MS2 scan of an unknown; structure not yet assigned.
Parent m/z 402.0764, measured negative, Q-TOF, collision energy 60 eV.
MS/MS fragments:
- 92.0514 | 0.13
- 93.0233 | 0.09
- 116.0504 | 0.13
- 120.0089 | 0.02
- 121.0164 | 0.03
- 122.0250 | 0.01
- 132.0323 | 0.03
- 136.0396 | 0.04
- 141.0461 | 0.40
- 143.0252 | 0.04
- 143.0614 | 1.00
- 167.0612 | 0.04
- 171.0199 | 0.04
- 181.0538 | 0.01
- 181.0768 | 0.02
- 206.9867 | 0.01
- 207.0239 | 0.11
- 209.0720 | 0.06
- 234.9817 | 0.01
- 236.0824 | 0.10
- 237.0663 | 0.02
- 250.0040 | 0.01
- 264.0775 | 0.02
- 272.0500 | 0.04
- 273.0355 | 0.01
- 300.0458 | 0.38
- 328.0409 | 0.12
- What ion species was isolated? [M-H]-
- Composition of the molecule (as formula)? C18H17N3O6S
- Which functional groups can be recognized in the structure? carboxylic acid, methoxy, aniline nitrogen, sulfonamide, benzene ring, pyrazole
- Can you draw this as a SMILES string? COc1cc(C(=O)O)cc(NS(=O)(=O)c2cnn(-c3ccccc3)c2)c1OC
